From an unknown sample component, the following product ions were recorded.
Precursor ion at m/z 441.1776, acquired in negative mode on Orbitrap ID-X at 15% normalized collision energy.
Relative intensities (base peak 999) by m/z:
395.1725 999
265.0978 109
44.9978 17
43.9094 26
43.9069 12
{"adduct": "[M+HCOO]-", "precursor_ion": "C22H25N4O6-", "fragments": "395.1725 C21H23N4O4-; 265.0978 C16H13N2O2-", "formula": "C21H24N4O4", "rdbe": "12", "groups": "amide; urea; benzene ring; morpholine", "smiles": "Cc1ccc(C(=O)Nc2cccc(CNC(=O)N3CCOC(C(N)=O)C3)c2)cc1"}
